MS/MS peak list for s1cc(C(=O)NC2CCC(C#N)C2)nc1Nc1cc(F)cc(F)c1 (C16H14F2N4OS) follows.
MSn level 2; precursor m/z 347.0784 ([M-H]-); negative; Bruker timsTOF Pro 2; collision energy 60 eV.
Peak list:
m/z 113.0143; 224 | 128.0316; 298 | 129.9757; 248 | 137.0150; 69 | 149.9820; 320 | 153.0271; 999 | 169.9884; 387 | 177.0273; 277.
Collision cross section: 182.0
